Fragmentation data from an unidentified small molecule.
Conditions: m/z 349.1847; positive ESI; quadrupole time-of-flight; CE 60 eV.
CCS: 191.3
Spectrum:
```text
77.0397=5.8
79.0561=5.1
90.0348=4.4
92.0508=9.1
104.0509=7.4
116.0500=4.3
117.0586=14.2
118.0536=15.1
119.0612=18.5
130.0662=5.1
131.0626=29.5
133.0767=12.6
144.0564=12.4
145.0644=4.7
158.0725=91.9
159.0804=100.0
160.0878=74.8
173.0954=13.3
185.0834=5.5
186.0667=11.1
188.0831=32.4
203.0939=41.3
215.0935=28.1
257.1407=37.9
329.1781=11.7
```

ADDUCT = [M+H]+
FORMULA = C18H22F2N4O
SMILES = Cn1cc(-c2cncc(C(=O)NCCC3CCC(F)(F)CC3)c2)cn1
